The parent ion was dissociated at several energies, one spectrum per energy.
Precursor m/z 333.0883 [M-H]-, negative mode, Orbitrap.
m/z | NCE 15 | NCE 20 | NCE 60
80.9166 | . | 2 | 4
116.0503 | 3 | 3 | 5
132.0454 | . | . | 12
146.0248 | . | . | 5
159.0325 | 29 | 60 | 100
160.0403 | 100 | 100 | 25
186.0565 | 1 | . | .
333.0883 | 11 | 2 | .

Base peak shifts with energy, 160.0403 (C9H6NO2-) first, then 159.0325 (C9H5NO2-) at the top of the ramp.
FRAGMENTS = 160.0403 C9H6NO2-; 159.0325 C9H5NO2-; 132.0454 C8H6NO-
FORMULA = C19H14N2O4
SMILES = O=C(O)C(Cc1c[nH]c2ccccc12)N1C(=O)c2ccccc2C1=O
NAME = phathalic-anhydride L-tryptophan
